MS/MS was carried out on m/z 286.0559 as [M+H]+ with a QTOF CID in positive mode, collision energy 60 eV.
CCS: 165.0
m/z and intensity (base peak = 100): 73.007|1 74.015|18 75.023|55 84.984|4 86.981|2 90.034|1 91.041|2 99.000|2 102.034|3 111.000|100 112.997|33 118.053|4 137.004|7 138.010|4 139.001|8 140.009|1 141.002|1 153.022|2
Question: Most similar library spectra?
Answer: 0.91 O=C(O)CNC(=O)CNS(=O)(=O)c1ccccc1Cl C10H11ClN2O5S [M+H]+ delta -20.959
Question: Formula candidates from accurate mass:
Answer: C7H7F4N5O3 (+0.4 ppm), C9H11ClF3N3O2 (-2.0 ppm), C12H10ClF2N3O (+2.0 ppm), C15H6F3N3 (-9.7 ppm), C9H14ClF2N3OS (-9.8 ppm); 39 CHNOPSFCl formulas within 10 ppm
Question: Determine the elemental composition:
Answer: C12H10ClF2N3O
Question: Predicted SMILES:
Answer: FC1(F)CC(Nc2nnc(-c3cccc(Cl)c3)o2)C1
